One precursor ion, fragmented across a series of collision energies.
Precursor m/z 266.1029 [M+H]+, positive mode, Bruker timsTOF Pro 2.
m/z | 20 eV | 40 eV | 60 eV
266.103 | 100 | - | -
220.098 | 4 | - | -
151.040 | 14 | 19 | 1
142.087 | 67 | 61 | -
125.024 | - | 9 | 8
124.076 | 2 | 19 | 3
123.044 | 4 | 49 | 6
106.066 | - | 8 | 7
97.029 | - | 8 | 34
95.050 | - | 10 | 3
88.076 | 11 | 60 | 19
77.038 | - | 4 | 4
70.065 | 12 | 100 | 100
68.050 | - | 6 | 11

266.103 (C13H16NO5+) dominates at low energy and 70.065 (C4H8N+) at high energy.
{"fragments": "151.040 C8H7O3+, 142.087 C7H12NO2+, 124.076 C7H10NO+, 123.044 C7H7O2+, 97.029 C5H5O2+, 95.050 C6H7O+, 88.076 C4H10NO+, 70.065 C4H8N+", "formula": "C13H15NO5", "smiles": "O=C(C1COc2ccc(O)cc2O1)N1CCC(O)C1", "name": "(3S)-1-(7-hydroxy-2,3-dihydro-1,4-benzodioxine-2-carbonyl)pyrrolidin-3-ol"}
